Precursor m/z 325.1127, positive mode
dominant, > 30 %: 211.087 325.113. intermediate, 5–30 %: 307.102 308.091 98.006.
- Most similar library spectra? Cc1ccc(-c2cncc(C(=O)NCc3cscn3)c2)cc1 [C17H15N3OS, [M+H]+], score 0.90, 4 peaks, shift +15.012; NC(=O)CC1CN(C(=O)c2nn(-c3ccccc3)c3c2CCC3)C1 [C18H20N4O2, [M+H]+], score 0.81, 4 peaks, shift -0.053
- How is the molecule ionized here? [M+H]+
- Which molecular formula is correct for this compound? C17H16N4OS
- Identify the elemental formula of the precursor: C17H17N4OS+
- SMILES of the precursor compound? C(NC(=O)c1cc(C2CC2)nn1-c1ccccc1)c1nccs1
- Annotated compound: 3-cyclopropyl-1-phenyl-N-[(1,3-thiazol-2-yl)methyl]-1H-pyrazole-5-carboxamide
- Which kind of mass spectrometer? Bruker timsTOF Pro 2
- Energy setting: 20 eV
- CCS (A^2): 182.3
